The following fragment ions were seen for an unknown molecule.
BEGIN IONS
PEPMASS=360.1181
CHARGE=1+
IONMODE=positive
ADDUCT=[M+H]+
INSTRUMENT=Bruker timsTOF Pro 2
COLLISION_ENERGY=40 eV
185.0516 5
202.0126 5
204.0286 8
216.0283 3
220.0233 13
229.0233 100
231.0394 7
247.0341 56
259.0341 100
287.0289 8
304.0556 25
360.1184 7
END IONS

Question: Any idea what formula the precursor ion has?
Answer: C18H19FN3O2S+
Question: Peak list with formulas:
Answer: 304.0556 C14H11FN3O2S+; 287.0289 C14H8FN2O2S+; 259.0341 C13H8FN2OS+; 247.0341 C12H8FN2OS+; 229.0233 C12H6FN2S+
Question: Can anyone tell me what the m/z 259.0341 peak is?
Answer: C13H8FN2OS+
Question: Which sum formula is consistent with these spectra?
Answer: C18H18FN3O2S
Question: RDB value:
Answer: 11
Question: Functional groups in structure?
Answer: amide; benzene ring; thiophene; pyrimidine; aryl fluoride
Question: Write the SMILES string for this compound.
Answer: CC(C)(C)NC(=O)COc1ncnc2scc(-c3ccc(F)cc3)c12
